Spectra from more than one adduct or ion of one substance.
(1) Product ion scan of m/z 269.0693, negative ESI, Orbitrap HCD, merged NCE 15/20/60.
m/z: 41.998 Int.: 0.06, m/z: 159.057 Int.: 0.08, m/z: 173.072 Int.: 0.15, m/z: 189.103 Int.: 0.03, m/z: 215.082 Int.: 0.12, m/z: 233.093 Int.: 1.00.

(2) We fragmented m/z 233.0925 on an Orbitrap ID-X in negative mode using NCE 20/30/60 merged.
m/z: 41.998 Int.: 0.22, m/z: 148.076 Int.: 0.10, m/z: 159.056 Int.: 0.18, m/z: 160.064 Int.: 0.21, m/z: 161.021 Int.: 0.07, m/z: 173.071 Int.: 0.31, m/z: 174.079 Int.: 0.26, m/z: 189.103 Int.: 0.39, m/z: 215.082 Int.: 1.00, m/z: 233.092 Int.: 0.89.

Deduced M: 234.0999 from 269.0693 as [M+Cl]-, 234.0998 from 233.0925 as [M-H]-.
- So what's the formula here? C12H14N2O3
- Formula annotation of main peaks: from the [M+Cl]- precursor, 233.093 C12H13N2O3-; 215.082 C12H11N2O2-; 173.072 C10H9N2O-
- Annotation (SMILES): Cc1nc2onc(C)c2c(C)c1CCC(=O)O
